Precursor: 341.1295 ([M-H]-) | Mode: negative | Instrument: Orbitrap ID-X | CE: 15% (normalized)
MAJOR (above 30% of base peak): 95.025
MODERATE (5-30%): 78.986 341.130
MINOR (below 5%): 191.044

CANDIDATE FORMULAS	C14H19F5N2O2 (+0.3 ppm), C14H22N4O4S (+1.8 ppm), C17H19ClN6 (+2.4 ppm); 35 CHNOPSFCl formulas within 5 ppm
FORMULA	C14H22N4O4S
FRAGMENTS	95.025 C4H3N2O-; 78.986 CH3O2S-
RDBE	6
SMILES	C1CC(Oc2ncccn2)CCC1NC(=O)CN(C)S(C)(=O)=O
